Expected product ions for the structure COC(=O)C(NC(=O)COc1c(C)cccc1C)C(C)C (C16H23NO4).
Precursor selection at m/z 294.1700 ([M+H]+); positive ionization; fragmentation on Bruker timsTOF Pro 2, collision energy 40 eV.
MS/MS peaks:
low abundance, up to 5%: 77.039 [C6H5+] 103.055 [C8H7+] 72.081 [C4H10N+] 71.073 [C4H9N+] 98.061 [C5H8NO+] 107.086 [C8H11+]. less abundant, 5 to 30%: 84.081 [C5H10N+] 79.055 [C6H7+] 113.084 [C6H11NO+]. abundant, over 30%: 105.071 [C8H9+] 135.082 [C9H11O+].
CCS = 169.7
